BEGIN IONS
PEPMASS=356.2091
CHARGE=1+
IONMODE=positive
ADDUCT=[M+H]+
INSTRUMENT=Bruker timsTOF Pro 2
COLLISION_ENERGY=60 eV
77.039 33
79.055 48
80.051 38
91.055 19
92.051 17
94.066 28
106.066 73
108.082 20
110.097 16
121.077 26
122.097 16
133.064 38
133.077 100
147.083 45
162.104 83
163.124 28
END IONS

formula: C19H25N5O2
smiles: COCc1n[nH]c(C2CN(C(=O)c3[nH]ccc3C3CC3)CC2C2CC2)n1
